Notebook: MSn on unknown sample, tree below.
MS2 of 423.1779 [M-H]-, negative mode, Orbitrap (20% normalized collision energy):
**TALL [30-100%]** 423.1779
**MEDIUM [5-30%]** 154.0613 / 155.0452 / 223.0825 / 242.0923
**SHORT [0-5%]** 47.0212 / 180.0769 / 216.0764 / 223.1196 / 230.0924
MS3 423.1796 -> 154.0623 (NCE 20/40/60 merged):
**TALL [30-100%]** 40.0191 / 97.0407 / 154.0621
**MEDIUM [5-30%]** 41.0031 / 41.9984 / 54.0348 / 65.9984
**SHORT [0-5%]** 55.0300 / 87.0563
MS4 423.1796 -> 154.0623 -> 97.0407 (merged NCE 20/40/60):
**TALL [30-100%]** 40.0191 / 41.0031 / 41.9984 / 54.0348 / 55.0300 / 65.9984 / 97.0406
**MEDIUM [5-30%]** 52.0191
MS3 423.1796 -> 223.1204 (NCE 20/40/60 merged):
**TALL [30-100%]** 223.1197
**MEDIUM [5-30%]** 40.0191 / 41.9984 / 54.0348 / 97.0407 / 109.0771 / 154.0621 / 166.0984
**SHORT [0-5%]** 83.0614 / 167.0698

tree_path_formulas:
C21H23N6O4- -(C15H15N3O2)-> C6H8N3O2- -(C2H3NO)-> C4H5N2O-
C21H23N6O4- -(C11H8N2O2)-> C10H15N4O2-
1. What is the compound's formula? C21H24N6O4
2. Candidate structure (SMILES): COc1ccccc1-c1cc(C(=O)N2CCN(c3cc(=O)n(C)c(=O)n3C)CC2)[nH]n1
